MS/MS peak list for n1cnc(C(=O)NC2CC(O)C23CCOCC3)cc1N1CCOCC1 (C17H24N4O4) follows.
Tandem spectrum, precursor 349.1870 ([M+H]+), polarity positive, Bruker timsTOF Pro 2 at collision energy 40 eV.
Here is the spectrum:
1) 349.188 ... 3 "C17H25N4O4+"
2) 331.177 ... 4 "C17H23N4O3+"
3) 313.166 ... 3 "C17H21N4O2+"
4) 283.156 ... 3 "C16H19N4O+"
5) 235.120 ... 6 "C11H15N4O2+"
6) 221.103 ... 5 "C10H13N4O2+"
7) 220.096 ... 5
8) 209.104 ... 39 "C9H13N4O2+"
9) 191.093 ... 15 "C9H11N4O+"
10) 137.072 ... 100
11) 123.081 ... 7 "C8H11O+"
12) 105.070 ... 4 "C8H9+"
13) 95.086 ... 7 "C7H11+"
14) 93.070 ... 11 "C7H9+"
15) 91.055 ... 6 "C7H7+"
16) 77.039 ... 6 "C6H5+"
